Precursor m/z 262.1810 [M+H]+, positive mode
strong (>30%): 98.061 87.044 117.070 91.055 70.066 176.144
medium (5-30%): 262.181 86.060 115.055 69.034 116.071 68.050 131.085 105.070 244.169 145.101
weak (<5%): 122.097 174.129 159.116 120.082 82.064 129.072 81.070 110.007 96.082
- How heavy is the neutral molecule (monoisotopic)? 261.1729
- Which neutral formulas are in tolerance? C9H23N7S (+0.6 ppm), C16H23NO2 (+3.2 ppm), C11H24ClN5 (+6.5 ppm), C9H20FN7O (+9.1 ppm), C13H27NO2S (-9.7 ppm); 6 CHNOPSFCl formulas within 10 ppm
- Composition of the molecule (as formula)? C16H23NO2
- Identify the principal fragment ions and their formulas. 117.070 C9H9+; 98.061 C5H8NO+; 87.044 C4H7O2+
- Present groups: carboxylic acid; tertiary amine; benzene ring; piperidine
- Connectivity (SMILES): C1CN(CCCC(=O)O)CC(C)C1c1ccccc1
- Which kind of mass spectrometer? Bruker timsTOF Pro 2
- Collision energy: 40 eV
- Collision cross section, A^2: 163.2
